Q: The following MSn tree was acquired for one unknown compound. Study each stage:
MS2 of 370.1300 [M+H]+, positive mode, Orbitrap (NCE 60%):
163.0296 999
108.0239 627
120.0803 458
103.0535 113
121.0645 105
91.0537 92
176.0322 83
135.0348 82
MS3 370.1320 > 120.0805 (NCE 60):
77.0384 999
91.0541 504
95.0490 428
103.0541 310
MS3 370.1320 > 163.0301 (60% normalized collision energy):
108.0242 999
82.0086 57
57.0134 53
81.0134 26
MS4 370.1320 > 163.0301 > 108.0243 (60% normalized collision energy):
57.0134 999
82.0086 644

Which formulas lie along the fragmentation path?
C18H17FN5O3+ -(C10H7FN4O3)-> C8H10N+
Which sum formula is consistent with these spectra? C18H16FN5O3
Report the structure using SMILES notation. COC(=O)C(Cc1ccccc1)NC(=O)c1cc(F)ccc1-n1cnnn1
